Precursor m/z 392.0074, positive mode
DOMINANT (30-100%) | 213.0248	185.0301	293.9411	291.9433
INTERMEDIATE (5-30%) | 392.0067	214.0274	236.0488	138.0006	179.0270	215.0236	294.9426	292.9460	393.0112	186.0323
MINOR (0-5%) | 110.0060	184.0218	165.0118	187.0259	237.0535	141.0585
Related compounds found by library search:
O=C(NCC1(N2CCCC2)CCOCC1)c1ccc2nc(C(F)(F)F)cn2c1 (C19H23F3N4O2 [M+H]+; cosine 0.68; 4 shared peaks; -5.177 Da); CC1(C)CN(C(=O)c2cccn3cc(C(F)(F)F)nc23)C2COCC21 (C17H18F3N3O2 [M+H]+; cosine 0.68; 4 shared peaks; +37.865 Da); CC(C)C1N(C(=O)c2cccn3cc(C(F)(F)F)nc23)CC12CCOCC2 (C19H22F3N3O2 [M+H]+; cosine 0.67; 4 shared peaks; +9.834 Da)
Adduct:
[M+H]+
Composition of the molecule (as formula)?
C16H14BrN3O2S
Give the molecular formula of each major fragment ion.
291.9433 C12H7BrNOS+, 236.0488 C10H10N3O2S+, 185.0301 C11H7NS+
Identify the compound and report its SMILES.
O=C1CN(C(=O)c2cccnc2Sc2ccc(Br)cc2)CCN1
Which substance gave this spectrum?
4-{2-[(4-bromophenyl)sulfanyl]pyridine-3-carbonyl}piperazin-2-one
Instrument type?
Bruker timsTOF Pro 2
Energy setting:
stepped 20/40/60 eV
CCS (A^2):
182.3
